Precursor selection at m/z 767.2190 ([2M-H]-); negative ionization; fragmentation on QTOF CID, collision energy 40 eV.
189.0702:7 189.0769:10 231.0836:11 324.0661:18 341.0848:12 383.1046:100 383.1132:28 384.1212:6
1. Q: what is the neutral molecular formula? C18H19F3N2O2S
2. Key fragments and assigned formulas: 383.1046 C18H18F3N2O2S-
3. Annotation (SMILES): CC(=O)NC(CC(=O)Nc1cccc(CCC(F)(F)F)c1)c1cccs1
